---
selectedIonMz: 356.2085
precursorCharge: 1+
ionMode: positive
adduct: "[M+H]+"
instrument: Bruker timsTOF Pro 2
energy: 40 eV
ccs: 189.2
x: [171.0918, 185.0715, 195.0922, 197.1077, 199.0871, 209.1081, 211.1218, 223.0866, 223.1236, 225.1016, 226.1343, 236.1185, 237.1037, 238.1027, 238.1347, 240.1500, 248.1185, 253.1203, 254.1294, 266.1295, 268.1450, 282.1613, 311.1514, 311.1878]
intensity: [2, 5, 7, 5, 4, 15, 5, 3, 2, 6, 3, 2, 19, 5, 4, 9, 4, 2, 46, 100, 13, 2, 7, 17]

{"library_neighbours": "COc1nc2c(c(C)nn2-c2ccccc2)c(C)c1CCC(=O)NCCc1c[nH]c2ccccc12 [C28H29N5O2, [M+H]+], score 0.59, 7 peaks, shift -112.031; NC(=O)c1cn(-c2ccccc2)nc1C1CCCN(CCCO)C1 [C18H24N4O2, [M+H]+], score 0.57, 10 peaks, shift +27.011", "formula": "C19H25N5O2", "smiles": "CCNC(=O)c1cn(-c2ccccc2)nc1C1CCCN(CC(N)=O)C1"}
